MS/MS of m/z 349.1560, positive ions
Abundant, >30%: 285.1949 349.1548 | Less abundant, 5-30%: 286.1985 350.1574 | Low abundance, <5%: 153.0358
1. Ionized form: [M+Na]+
2. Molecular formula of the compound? C16H26N2O3S
3. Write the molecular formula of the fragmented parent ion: C16H26N2NaO3S+
4. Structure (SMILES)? CN(C(=O)CN1C2CC3CCC2(CS1(=O)=O)C3(C)C)C1CC1
5. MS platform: Bruker timsTOF Pro 2
6. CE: 40 eV
7. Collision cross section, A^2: 180.9
